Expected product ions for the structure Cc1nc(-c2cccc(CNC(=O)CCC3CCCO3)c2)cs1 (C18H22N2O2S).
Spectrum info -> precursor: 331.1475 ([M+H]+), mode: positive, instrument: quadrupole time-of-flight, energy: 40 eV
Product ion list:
81.0708 6 C6H9+
85.0289 12 C4H5O2+
109.0650 2 C7H9O+
127.0759 11 C7H11O2+
147.0267 21
188.0535 100 C11H10NS+
Ion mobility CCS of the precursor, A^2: 173.1
